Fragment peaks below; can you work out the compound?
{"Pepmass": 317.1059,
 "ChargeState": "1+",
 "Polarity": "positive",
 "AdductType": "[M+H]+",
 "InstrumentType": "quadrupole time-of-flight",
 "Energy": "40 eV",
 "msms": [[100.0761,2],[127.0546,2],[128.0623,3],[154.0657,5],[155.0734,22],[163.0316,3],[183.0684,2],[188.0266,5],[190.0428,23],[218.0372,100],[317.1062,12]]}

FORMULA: C17H17ClN2O2
SMILES: CC1CN(C(=O)c2cncc(-c3ccc(Cl)cc3)c2)CCO1
NAME: (2R)-4-[5-(4-chlorophenyl)pyridine-3-carbonyl]-2-methylmorpholine
